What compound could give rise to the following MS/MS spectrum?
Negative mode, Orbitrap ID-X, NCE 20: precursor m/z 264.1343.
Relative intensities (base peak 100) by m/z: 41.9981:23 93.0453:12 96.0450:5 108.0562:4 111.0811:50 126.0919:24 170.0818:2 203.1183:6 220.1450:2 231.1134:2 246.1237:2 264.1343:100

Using [M-H]-, the arithmetic 264.1343 + 1.0073 gives 265.1416 Da for M.
The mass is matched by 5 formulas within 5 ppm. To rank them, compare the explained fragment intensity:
C13H19N3O3 -4.0 ppm, 100%
C7H20N7O2P -0.1 ppm, 89%
C8H20ClN7O -0.8 ppm, 77%
C11H21F2N3S -3.2 ppm, 14%
C13H22ClF2N +2.6 ppm, 0%
Highest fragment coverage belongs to C13H19N3O3, which deviates by -4.0 ppm and has RDBE 6.
Interpretation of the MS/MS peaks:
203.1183 C12H15N2O-, loss of CH3NO2
126.0919 C7H12NO-, loss of C6H6N2O2
111.0811 C7H11O-, loss of C6H7N3O2
93.0453 C5H5N2-, loss of C8H13NO3
41.9981 CNO-, loss of C12H18N2O2; cyanate
Cleavage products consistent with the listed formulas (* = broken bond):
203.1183 *CCCCCCC(=O)Nc1cccnc1
93.0453 *Nc1cccnc1
Result: pyroxamide | C13H19N3O3 | O=C(CCCCCCC(=O)NO)Nc1cccnc1
